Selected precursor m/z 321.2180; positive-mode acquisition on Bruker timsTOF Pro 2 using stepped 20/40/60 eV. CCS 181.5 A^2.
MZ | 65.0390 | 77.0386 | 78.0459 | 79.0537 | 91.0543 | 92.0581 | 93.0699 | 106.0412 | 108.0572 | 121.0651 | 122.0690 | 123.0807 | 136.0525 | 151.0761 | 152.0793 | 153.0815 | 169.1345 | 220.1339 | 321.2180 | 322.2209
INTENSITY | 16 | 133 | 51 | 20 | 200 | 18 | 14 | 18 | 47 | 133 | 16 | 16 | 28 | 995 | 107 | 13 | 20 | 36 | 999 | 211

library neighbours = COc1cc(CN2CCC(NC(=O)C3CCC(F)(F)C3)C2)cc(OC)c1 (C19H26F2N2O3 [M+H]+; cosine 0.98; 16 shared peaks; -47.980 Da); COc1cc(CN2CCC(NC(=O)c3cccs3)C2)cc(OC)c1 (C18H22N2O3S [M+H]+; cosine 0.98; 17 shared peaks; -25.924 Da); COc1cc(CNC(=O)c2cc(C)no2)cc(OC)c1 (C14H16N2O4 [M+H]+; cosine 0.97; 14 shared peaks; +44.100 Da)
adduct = [M+H]+
neutral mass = 320.2100
formula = C18H28N2O3
fragments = 151.0761 C9H11O2+, 121.0651 C8H9O+, 91.0543 C7H7+
diagnostic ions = 91.0543 = benzyl/tropylium, 77.0386 = phenyl
smiles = COc1cc(CN2CCC(NC(=O)C(C)(C)C)C2)cc(OC)c1
name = N-{1-[(3,5-dimethoxyphenyl)methyl]pyrrolidin-3-yl}-2,2-dimethylpropanamide
